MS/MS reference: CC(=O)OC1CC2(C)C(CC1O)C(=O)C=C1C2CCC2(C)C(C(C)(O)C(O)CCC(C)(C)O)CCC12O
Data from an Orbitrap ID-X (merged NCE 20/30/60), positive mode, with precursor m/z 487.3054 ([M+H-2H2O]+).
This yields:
```
* 69.070 <100>
* 469.294 <91>
* 413.233 <70>
* 343.190 <64>
* 81.070 <58>
* 409.274 <53>
* 99.080 <49>
* 283.168 <42>
* 487.305 <41>
* 173.096 <40>
* 313.217 <34>
* 123.080 <32>
* 145.101 <30>
* 97.065 <28>
* 191.106 <27>
* 353.212 <21>
* 295.206 <19>
```
